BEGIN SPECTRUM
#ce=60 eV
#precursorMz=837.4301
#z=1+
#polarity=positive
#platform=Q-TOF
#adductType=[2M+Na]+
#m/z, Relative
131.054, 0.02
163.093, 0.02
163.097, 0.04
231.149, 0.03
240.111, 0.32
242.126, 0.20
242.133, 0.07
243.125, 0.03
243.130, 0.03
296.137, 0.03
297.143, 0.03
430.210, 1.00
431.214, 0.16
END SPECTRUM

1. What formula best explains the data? C24H29N3O3
2. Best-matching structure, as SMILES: Cc1ccc(NC(=O)C2CCCN(C(=O)C(C)Oc3ccc4c(c3)CCC4)C2)nc1
